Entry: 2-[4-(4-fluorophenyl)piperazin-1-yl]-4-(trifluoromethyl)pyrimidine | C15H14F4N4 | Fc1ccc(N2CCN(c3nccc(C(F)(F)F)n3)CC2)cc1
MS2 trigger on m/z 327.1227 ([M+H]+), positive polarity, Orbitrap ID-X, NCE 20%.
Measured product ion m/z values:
138.0713/5 = C8H9FN+;190.0588/35 = C7H7F3N3+;216.0747/3 = C9H9F3N3+;327.1230/100 = C15H15F4N4+
